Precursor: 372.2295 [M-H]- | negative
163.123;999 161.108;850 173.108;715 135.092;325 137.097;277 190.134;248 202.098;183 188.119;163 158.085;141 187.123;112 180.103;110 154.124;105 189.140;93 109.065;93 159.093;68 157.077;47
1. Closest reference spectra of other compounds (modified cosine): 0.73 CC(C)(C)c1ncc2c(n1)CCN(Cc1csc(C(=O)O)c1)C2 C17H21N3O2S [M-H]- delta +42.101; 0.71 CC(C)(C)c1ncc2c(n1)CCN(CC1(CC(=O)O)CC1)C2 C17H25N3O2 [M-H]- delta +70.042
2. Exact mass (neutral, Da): 373.2365
3. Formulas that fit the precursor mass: C21H31N3O3 (+0.6 ppm), C14H31N9OS (-1.2 ppm), C11H29F2N9O3 (+1.7 ppm), C16H34F3N3OS (-1.9 ppm), C19H36NO4P (-3.8 ppm); 28 CHNOPSFCl formulas within 10 ppm
4. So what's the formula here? C21H31N3O3
5. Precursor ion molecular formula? C21H30N3O3-
6. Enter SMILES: CC(C)(C)c1ncc2c(n1)CCN(C(=O)CC1(CC(=O)O)CCCCC1)C2
7. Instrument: Bruker timsTOF Pro 2
8. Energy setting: 60 eV
9. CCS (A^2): 221.2
